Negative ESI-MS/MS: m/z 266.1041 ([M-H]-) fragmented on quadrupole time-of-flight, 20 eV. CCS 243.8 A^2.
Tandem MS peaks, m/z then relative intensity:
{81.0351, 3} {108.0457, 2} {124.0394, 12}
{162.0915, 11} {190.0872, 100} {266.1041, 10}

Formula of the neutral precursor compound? C13H17NO5. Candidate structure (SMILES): COCC1(C(=O)O)CCCN1C(=O)c1occc1C. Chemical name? 2-(methoxymethyl)-1-(3-methylfuran-2-carbonyl)pyrrolidine-2-carboxylic acid.
